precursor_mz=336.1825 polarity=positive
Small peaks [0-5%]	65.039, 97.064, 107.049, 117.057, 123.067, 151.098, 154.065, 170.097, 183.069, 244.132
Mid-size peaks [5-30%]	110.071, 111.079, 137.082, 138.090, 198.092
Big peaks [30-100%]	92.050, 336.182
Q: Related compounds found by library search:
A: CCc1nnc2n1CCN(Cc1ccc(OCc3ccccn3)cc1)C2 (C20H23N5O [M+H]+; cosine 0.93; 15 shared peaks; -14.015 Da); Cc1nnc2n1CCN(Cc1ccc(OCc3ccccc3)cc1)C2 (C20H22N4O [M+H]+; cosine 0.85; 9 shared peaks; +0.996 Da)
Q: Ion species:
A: [M+H]+
Q: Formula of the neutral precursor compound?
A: C19H21N5O
Q: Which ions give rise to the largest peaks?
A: 244.132 C13H16N4O+, 198.092 C13H12NO+, 137.082 C6H9N4+, 110.071 C5H8N3+, 92.050 C6H6N+
Q: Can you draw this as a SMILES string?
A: Cc1nnc2n1CCN(Cc1ccc(OCc3ccccn3)cc1)C2
Q: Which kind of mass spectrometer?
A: Bruker timsTOF Pro 2
Q: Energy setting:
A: stepped 20/40/60 eV
Q: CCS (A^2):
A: 168.8
